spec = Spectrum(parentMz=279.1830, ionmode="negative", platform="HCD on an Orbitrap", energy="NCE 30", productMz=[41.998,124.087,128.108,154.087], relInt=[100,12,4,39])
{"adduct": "[M-H]-", "formula": "C14H24N4O2", "groups": "alcohol; urea; pyrazole", "smiles": "CCc1nn(C)cc1NC(=O)NCC1(O)CCCCC1", "name": "3-(3-ethyl-1-methyl-1H-pyrazol-4-yl)-1-[(1-hydroxycyclohexyl)methyl]urea"}
